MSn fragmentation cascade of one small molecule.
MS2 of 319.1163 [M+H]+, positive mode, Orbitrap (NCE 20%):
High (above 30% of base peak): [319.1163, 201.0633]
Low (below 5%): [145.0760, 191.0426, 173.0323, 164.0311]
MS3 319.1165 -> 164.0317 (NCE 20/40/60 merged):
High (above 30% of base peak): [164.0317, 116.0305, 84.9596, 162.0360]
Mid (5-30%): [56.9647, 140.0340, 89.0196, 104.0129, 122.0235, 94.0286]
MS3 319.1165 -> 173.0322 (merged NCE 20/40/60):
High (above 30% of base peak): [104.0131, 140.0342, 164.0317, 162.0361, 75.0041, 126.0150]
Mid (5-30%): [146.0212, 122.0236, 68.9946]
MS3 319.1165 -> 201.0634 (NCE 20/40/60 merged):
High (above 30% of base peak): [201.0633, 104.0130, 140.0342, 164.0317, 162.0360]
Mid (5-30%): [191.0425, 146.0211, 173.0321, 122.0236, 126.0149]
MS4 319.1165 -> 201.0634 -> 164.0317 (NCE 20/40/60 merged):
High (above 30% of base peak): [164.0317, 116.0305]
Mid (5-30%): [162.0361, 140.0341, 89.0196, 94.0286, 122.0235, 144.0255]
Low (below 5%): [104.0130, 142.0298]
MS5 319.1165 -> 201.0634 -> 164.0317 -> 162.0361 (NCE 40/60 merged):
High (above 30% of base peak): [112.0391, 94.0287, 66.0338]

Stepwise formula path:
C16H14F3N4+ -(C7H10FN3)-> C9H4F2N+
C16H14F3N4+ -(C9H10N2)-> C7H4F3N2+
C16H14F3N4+ -(C7H6N2)-> C9H8F3N2+ -(FH4N)-> C9H4F2N+
Q: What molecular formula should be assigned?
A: C16H13F3N4
Q: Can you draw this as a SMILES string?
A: FC(F)(F)c1cccc(N2CC(n3cnc4ccccc43)C2)n1
